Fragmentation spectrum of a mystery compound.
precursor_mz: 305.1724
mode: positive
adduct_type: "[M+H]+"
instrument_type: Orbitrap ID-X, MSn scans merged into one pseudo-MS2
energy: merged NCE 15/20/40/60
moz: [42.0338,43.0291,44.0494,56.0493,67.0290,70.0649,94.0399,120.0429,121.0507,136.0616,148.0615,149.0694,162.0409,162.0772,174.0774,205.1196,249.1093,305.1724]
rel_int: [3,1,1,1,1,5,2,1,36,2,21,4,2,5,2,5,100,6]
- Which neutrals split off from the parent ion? C4H8 (butene) to 249.1093
- Elemental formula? C14H20N6O2
- Contained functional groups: carbamate
- Translate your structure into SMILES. CN(C(=O)OC(C)(C)C)C1CN(c2ccc3nncn3n2)C1
